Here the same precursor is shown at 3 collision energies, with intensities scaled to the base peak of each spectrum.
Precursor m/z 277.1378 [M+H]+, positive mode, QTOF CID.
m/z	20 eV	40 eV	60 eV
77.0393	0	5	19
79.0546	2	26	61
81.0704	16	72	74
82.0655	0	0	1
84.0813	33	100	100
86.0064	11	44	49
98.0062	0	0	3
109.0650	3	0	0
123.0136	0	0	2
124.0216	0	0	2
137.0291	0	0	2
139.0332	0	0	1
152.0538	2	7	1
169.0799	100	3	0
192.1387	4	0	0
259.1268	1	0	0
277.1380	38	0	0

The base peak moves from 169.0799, C8H13N2S+, at the lowest energy to 84.0813, C5H10N+, at the highest.
{"fragments": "169.0799 C8H13N2S+; 86.0064 C3H4NS+; 84.0813 C5H10N+; 81.0704 C6H9+; 79.0546 C6H7+; 77.0393 C6H5+", "formula": "C15H20N2OS", "smiles": "c1cnc(C2CCCCN2C(=O)C2CC=CCC2)s1"}
